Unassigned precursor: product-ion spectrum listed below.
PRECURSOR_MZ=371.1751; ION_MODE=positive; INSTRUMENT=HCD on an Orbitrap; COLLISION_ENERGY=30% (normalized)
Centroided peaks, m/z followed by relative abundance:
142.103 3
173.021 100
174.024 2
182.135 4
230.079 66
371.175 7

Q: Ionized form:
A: [M+H-H2O]+
Q: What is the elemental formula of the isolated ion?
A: C17H23BF3N2O3+
Q: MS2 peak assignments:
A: 173.021 C8H4F3O+
Q: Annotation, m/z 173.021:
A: C8H4F3O+
Q: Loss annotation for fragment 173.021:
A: C9H19BN2O2
Q: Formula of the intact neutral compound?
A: C17H24BF3N2O4
Q: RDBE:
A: 6
Q: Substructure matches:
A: amide; benzene ring; trifluoromethyl
Q: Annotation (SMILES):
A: CC(C)CC(NC(=O)C(C)(C)NC(=O)c1ccccc1C(F)(F)F)B(O)O
